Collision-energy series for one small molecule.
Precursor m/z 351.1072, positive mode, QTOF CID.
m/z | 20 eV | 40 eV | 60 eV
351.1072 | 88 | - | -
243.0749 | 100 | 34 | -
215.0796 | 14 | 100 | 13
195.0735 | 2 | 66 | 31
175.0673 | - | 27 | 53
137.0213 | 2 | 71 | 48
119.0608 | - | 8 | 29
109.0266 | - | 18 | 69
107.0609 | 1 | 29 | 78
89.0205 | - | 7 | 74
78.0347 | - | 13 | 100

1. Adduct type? [M+H]+
2. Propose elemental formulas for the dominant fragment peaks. 243.0749 C11H10F3N2O+, 215.0796 C10H10F3N2+, 119.0608 C7H7N2+, 109.0266 C4H4F3+, 107.0609 C6H7N2+, 89.0205 C4H3F2+
3. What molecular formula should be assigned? C16H13F3N4O2
4. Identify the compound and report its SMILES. FC(F)(F)C1(c2nc(-c3ccco3)no2)CCN(c2ccccn2)C1
